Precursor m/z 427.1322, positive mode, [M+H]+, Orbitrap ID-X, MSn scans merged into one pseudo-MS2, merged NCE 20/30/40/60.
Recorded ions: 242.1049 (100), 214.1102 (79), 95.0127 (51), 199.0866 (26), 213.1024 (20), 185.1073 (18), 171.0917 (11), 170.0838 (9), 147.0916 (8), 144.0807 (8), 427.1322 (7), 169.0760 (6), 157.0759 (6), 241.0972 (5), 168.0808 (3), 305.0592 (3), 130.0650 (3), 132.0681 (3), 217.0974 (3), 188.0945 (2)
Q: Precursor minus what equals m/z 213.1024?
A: C9H10O4S
Q: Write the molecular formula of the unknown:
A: C22H22N2O5S
Q: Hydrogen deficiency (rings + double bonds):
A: 13
Q: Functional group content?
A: amide; methoxy; aniline nitrogen; sulfonamide; benzene ring; furan
Q: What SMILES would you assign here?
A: COc1ccc(C)cc1S(=O)(=O)Nc1ccc2c(c1)N(C(=O)c1ccco1)CCC2
